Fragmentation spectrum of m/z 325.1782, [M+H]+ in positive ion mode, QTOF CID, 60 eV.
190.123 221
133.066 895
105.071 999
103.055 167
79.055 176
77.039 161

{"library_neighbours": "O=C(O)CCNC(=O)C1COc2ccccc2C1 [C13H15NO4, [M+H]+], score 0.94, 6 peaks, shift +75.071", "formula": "C17H20N6O", "fragments": "190.123 C12H16NO+, 133.066 C9H9O+, 105.071 C8H9+", "rdbe": "11", "smiles": "Cc1ccc(C(=O)N(C)CCn2cnc3c(N)ncnc32)cc1C"}
